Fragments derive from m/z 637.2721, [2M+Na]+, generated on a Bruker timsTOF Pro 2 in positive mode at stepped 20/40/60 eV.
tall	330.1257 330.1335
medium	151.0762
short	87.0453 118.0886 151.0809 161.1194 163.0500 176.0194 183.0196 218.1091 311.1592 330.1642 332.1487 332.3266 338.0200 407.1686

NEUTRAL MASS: 307.1420
FORMULA: C16H21NO5
SMILES: CCN(Cc1ccc(OC)c(OC)c1)C(=O)C1CC1C(=O)O
